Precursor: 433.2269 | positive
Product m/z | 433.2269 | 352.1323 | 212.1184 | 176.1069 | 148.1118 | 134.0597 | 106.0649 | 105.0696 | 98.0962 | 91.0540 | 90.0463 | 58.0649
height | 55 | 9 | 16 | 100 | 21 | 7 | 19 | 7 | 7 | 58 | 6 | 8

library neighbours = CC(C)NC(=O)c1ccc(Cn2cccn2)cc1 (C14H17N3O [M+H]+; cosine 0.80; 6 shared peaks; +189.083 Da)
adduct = [M+H]+
candidate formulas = C22H38ClO4P (0.0 ppm), C22H32N4O3S (+0.3 ppm), C17H35F2N2O6P (-1.1 ppm); 61 CHNOPSFCl formulas within 5 ppm
formula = C22H32N4O3S
fragments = 212.1184 C13H14N3+, 176.1069 C11H14NO+, 148.1118 C10H14N+, 106.0649 C7H8N+, 91.0540 C7H7+
groups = amide; sulfonamide; benzene ring; piperidine; pyrazole
name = 4-({3,5-DIMETHYL-4-[(4-METHYLPIPERIDIN-1-YL)SULFONYL]-1H-PYRAZOL-1-YL}METHYL)-N-(PROPAN-2-YL)BENZAMIDE
smiles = Cc1nn(Cc2ccc(C(=O)NC(C)C)cc2)c(C)c1S(=O)(=O)N1CCC(C)CC1
instrument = Orbitrap ID-X, MSn scans merged into one pseudo-MS2
collision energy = merged NCE 20/30/40/60
